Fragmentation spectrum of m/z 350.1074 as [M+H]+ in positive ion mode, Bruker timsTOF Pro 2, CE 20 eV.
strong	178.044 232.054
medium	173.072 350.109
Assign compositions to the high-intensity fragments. 232.054 C11H10N3OS+; 178.044 C8H8N3S+; 173.072 C10H9N2O+
Molecular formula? C18H15N5OS
Translate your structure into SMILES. N#Cc1ccccc1NC(=O)CCSc1nncn1-c1ccccc1
